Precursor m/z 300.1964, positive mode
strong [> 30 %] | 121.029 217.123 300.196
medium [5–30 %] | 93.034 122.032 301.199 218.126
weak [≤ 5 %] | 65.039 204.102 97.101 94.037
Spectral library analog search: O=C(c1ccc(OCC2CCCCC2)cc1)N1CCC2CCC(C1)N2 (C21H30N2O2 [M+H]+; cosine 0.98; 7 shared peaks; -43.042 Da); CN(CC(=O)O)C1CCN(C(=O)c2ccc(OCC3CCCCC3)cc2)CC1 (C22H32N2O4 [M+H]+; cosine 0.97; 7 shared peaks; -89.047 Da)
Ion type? [M+H-NH3]+
Which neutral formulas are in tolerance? C16H29FN2O3 (-1.7 ppm), C19H28N2O2 (+1.9 ppm), C14H26F2N6 (-9.6 ppm); 12 CHNOPSFCl formulas within 10 ppm
Which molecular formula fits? C19H28N2O2
Which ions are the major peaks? 217.123 C14H17O2+, 121.029 C7H5O2+, 93.034 C6H5O+, 65.039 C5H5+
Double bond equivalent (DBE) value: 7
In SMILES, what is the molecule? NC(CNC(=O)c1ccc(OCC2CCCCC2)cc1)C1CC1
MS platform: Bruker timsTOF Pro 2
Energy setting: 20/40/60 eV combined
Collision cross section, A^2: 184.6
